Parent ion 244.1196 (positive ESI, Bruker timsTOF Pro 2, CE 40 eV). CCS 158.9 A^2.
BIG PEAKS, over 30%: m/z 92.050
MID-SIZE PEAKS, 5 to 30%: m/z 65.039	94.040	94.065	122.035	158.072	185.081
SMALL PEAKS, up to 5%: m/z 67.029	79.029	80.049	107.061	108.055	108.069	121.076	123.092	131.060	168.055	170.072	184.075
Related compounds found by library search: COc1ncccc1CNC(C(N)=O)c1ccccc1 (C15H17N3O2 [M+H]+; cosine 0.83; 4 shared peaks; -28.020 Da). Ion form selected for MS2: [M+H]+. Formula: C12H13N5O. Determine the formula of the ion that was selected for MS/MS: C12H14N5O+. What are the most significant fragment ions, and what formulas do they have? 122.035 C5H4N3O+; 94.065 C6H8N+; 94.040 C4H4N3+; 92.050 C6H6N+; 80.049 C5H6N+. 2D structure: CN(Cc1cccnc1)C(=O)c1nccnc1N.
